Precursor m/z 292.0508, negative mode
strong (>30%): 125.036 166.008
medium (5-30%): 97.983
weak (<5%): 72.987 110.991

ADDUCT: [M-H]-
CANDIDATE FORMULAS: C11H11N5O3S (-0.6 ppm), C9H5F2N9O (-1.5 ppm), C8H9F2N5O5 (+3.1 ppm); 52 CHNOPSFCl formulas within 10 ppm
FORMULA: C11H11N5O3S
PRECURSOR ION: C11H10N5O3S-
FRAGMENTS: 166.008 C6H4N3OS-, 125.036 C5H5N2O2-, 97.983 C2N3S-
SMILES: s1c(NC(=O)NC2(C(N)=O)CC2)nnc1-c1ccco1
INSTRUMENT: Bruker timsTOF Pro 2
COLLISION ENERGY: stepped 20/40/60 eV
CCS: 249.6
